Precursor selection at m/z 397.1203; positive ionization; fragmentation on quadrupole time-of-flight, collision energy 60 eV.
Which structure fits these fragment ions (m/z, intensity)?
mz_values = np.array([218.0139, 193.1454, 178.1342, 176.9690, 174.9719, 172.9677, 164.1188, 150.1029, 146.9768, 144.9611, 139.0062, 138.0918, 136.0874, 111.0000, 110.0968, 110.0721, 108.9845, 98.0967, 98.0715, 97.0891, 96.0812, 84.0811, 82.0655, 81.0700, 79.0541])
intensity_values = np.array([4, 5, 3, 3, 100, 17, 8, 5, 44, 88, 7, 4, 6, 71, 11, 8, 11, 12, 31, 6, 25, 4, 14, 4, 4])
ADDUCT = [M+H]+
PRECURSOR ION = C18H23Cl2N4O2+
FRAGMENTS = 174.9719 C7H5Cl2O+, 144.9611 C6H3Cl2+, 111.0000 C6H4Cl+
FORMULA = C18H22Cl2N4O2
GROUPS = amide, benzene ring, piperidine, aryl chloride
SMILES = Cc1nc(C)n(CC2CCCN(C(=O)COc3cc(Cl)cc(Cl)c3)C2)n1
